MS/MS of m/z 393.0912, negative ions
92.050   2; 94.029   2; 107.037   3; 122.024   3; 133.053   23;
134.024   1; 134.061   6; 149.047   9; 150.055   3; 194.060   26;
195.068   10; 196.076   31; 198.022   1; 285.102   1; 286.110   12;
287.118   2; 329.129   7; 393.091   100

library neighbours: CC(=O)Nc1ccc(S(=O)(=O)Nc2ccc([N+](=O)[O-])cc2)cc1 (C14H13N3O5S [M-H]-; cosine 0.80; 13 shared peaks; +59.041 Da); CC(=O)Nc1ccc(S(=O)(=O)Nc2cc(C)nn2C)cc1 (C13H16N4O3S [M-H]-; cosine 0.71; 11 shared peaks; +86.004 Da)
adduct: [M-H]-
candidate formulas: C21H18N2O4S (-0.6 ppm), C12H18F4N2O8 (-3.7 ppm), C15H21Cl2F5N2 (-4.4 ppm), C13H22F3O8P (-5.0 ppm); 99 CHNOPSFCl formulas within 5 ppm
formula: C21H18N2O4S
precursor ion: C21H17N2O4S-
groups: amide, ketone, aniline nitrogen, sulfonamide, benzene ring
smiles: CC(=O)Nc1ccc(S(=O)(=O)Nc2ccc(C(=O)c3ccccc3)cc2)cc1
instrument: Orbitrap ID-X
collision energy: NCE 20/60 merged
